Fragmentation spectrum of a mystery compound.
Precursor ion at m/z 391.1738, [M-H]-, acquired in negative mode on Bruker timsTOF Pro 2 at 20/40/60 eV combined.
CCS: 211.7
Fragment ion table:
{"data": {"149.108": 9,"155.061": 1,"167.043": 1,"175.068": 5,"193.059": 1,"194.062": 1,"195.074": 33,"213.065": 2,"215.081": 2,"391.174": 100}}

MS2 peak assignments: 195.074 C10H9F2N2-, 175.068 C10H8FN2-, 149.108 C9H13N2-. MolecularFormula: C20H23F3N4O. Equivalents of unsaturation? 10. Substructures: amide; aniline nitrogen; benzene ring; pyrimidine; trifluoromethyl. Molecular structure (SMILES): Cc1nc2c(c(C(F)(F)F)n1)CC(C(=O)Nc1cccc(N(C)C)c1C)CC2.
